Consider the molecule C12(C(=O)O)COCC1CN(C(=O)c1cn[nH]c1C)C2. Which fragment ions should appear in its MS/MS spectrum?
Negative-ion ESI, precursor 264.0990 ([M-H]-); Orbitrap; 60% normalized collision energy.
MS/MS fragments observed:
40.0188 -> I=6 <C2H2N->
41.9980 -> I=27 <CNO->
65.9980 -> I=3
80.0500 -> I=3 <C5H6N->
81.0452 -> I=100 <C4H5N2->
82.0657 -> I=2 <C5H8N->
83.0496 -> I=2 <C5H7O->
134.0353 -> I=2 <C6H4N3O->
136.0509 -> I=2 <C6H6N3O->
156.0659 -> I=15 <C7H10NO3->
